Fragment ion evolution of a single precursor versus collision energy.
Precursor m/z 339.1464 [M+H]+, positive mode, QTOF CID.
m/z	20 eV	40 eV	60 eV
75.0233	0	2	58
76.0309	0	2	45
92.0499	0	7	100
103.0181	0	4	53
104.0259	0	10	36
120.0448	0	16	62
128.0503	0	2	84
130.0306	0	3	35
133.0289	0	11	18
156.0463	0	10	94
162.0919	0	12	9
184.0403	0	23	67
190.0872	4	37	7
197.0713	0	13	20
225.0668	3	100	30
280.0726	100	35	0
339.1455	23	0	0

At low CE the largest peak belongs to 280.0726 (C15H10N3O3+); by high CE, 92.0499 (C6H6N+) is largest.
Formula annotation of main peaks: 280.0726 C15H10N3O3+, 190.0872 C11H12NO2+, 162.0919 C10H12NO+, 156.0463 C10H6NO+, 133.0289 C8H5O2+, 130.0306 C8H4NO+, 128.0503 C9H6N+, 120.0448 C7H6NO+. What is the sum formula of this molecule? C18H18N4O3. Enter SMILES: CCCNC(=O)c1cccc(C(=O)Nc2cnc3onc(C)c3c2)c1.
